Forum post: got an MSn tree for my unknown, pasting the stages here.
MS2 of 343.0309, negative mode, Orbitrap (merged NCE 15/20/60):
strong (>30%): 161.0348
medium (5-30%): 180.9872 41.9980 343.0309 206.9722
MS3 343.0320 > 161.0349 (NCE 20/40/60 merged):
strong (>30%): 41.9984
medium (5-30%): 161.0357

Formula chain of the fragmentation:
C17H12ClN2O2S- -(C9H7ClS)-> C8H5N2O2-
ADDUCT	[M-H]-
FORMULA	C17H13ClN2O2S
SMILES	c1cc(C(N)=O)ccc1NC(=O)c1sc2cc(C)ccc2c1Cl
NAME	N-(4-carbamoylphenyl)-3-chloro-6-methyl-1-benzothiophene-2-carboxamide
